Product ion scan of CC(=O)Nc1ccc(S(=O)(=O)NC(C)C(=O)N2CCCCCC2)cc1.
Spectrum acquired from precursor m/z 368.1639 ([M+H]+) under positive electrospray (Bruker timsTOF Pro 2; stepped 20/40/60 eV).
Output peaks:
+++ above 30% of base peak:
100.113 [C6H14N+] / 134.061 [C8H8NO+] / 198.022 [C8H8NO3S+] / 233.096 / 368.165 [C17H26N3O4S+]
++ 5-30%:
108.045 [C6H6NO+] / 241.065 [C10H13N2O3S+] / 350.154 [C17H24N3O3S+]
CCS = 188.6
